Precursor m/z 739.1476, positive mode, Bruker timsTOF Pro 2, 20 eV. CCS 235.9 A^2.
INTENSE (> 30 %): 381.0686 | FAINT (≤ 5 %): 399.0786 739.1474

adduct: [2M+Na]+
neutral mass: 358.0787
formula: C18H15FN2O3S
